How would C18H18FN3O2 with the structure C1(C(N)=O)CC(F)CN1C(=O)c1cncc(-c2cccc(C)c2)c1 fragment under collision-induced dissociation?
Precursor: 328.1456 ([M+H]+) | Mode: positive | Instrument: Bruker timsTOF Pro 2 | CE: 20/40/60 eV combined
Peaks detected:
115.0549 9
141.0707 21
153.0574 6 C11H7N+
167.0738 42
168.0812 78 C12H10N+
196.0765 74
283.1241 13 C17H16FN2O+
328.1455 100 C18H19FN3O2+
Collision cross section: 257.4
